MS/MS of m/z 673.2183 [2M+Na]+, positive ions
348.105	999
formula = C14H14F3N5O
fragments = 348.105 C14H14F3N5NaO+
instrument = Bruker timsTOF Pro 2
collision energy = stepped 20/40/60 eV
ccs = 230.6
